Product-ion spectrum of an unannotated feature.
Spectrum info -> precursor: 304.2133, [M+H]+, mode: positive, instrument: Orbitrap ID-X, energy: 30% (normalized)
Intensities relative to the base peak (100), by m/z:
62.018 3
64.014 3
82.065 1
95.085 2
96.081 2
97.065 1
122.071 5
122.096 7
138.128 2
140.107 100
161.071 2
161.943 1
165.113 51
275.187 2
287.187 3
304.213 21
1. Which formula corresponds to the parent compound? C16H25N5O
2. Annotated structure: O=C(CCC1CCNCC1)N1CCN(c2cnccn2)CC1
